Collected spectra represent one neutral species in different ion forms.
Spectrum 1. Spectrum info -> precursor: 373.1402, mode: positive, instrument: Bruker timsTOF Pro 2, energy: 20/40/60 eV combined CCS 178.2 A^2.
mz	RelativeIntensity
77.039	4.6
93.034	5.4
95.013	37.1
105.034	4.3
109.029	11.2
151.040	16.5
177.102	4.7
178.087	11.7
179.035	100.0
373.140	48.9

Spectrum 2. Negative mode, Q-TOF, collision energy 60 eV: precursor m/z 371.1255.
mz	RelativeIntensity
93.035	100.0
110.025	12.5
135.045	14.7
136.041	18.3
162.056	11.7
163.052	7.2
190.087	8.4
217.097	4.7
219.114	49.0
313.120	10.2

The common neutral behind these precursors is 372.1329 from 373.1402 as [M+H]+, 372.1328 from 371.1255 as [M-H]-.
1. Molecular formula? C19H20N2O6
2. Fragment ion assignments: from the [M+H]+ precursor, 179.035 C9H7O4+, 178.087 C10H12NO2+, 151.040 C8H7O3+, 109.029 C6H5O2+, 95.013 C5H3O2+
3. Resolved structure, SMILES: O=C(O)COc1cccc(C(=O)NC2CCN(C(=O)c3ccoc3)CC2)c1
